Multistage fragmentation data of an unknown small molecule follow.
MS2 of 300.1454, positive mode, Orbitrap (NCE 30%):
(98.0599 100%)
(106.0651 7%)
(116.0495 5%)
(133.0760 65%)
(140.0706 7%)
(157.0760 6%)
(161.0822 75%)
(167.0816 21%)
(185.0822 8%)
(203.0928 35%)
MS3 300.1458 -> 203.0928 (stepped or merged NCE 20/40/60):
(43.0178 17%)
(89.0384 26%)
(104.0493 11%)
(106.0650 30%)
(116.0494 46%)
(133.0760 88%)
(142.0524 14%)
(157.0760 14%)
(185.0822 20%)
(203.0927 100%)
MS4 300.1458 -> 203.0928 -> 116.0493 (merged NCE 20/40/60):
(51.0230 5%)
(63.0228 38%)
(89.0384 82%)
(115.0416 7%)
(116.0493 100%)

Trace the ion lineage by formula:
C15H18N5O2+ -(C5H7NO)-> C10H11N4O+
1. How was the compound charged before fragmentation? [M+H]+
2. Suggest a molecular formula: C15H17N5O2
3. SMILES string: O=C(CC1CCCC(=O)N1)Nc1cn(-c2ccccc2)nn1
